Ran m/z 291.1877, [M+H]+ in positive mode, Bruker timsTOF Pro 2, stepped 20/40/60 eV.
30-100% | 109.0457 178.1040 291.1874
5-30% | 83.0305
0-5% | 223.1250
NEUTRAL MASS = 290.1794
CANDIDATE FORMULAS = C19H27Cl (+1.0 ppm), C16H28ClFO (-2.9 ppm), C17H23FN2O (+3.4 ppm), C20H22N2 (+7.3 ppm), C12H23F5N2 (+7.9 ppm); 13 CHNOPSFCl formulas within 10 ppm
FORMULA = C17H23FN2O
GROUPS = amide, tertiary amine, benzene ring, pyrrolidine, aryl fluoride
SMILES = CC(NC(=O)C1CCCN1Cc1ccc(F)cc1)C1CC1
